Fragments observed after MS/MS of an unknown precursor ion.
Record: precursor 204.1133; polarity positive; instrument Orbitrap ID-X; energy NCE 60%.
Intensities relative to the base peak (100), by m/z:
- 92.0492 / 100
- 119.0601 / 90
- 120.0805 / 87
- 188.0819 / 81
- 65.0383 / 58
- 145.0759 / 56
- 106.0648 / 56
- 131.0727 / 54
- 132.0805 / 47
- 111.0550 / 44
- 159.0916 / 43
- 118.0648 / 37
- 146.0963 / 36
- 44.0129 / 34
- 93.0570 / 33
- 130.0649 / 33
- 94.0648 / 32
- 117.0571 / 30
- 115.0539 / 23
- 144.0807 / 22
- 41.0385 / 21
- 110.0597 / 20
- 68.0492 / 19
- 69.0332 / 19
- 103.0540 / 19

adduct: [M+H]+
formula: C11H13N3O
class: Aniline and substituted anilines
smiles: CC1CC(=O)NN=C1c1ccc(N)cc1
